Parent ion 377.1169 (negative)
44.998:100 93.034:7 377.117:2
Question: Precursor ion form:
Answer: [M+HCOO]-
Question: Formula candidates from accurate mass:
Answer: C10H23ClFN4O3P (+2.0 ppm), C17H20N2O3S (-2.3 ppm), C15H14F2N6O (-3.1 ppm), C9H22ClFN6O2S (-3.2 ppm), C13H23ClF2O5 (-4.5 ppm); 38 CHNOPSFCl formulas within 5 ppm
Question: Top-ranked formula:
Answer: C17H20N2O3S
Question: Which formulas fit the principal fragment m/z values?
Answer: 93.034 C6H5O-
Question: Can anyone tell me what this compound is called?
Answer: 1-(2-(5-acetylthiophen-2-yl)ethyl)-3-(2-phenoxyethyl)urea
Question: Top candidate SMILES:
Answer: CC(=O)c1ccc(CCNC(=O)NCCOc2ccccc2)s1
Question: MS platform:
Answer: Orbitrap ID-X, MSn scans merged into one pseudo-MS2
Question: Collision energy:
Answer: NCE 15/20/40/60 merged
